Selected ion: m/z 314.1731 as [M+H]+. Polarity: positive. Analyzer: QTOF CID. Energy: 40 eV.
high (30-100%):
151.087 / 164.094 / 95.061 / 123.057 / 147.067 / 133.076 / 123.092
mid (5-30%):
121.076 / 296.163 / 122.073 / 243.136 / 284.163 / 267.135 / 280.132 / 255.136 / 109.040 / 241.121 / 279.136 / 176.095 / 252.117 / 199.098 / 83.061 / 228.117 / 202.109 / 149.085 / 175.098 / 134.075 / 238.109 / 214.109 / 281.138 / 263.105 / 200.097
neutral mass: 313.1651
precursor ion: C15H20N7O+
fragments: 164.094 C7H10N5+, 151.087 C8H11N2O+, 147.067 C7H7N4+, 133.076 C8H9N2+, 123.092 C7H11N2+, 123.057 C6H7N2O+, 121.076 C7H9N2+, 95.061 C5H7N2+
formula: C15H19N7O
rdbe: 10
groups: aniline nitrogen; pyrazole; pyrimidine
smiles: Cc1nc(NC2CCOC2c2ccnn2C)c2cnn(C)c2n1
